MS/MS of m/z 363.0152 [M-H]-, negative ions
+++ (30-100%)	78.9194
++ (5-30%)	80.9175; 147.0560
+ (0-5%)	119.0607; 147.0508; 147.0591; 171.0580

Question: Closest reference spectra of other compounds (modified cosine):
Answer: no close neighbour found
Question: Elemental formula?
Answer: C16H14BrFN2O2
Question: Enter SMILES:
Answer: CC(=O)Nc1ccc(NC(=O)c2ccc(F)cc2Br)cc1C
Question: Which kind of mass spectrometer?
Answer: Bruker timsTOF Pro 2
Question: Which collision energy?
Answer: 60 eV
Question: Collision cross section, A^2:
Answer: 179.5
